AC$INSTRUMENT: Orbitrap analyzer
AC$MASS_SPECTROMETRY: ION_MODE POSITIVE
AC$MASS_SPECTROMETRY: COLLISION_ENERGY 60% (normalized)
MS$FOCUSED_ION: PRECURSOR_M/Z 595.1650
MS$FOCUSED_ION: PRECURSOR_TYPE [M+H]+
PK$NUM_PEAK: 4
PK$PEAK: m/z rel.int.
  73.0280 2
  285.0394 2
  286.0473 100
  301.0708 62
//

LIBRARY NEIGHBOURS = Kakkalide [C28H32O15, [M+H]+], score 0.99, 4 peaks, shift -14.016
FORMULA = C27H30O15
FRAGMENTS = 301.0708 C16H13O6+, 286.0473 C15H10O6+
NP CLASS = Shikimates and Phenylpropanoids / Isoflavonoids
SMILES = COc1c(OC2OC(COC3OCC(O)C(O)C3O)C(O)C(O)C2O)cc2occ(-c3ccc(O)cc3)c(=O)c2c1O
NAME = Tectorigenin 7-O-xylosylglucoside
